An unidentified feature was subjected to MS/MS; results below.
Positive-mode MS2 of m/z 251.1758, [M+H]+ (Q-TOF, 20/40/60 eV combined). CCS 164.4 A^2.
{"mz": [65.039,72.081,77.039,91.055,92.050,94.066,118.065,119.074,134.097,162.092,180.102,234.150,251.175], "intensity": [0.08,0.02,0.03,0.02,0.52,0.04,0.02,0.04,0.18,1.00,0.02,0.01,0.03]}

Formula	C14H22N2O2
Groups	amide; alcohol; aniline nitrogen; benzene ring
Smiles	CCC(CO)NC(=O)c1cccc(NC(C)C)c1
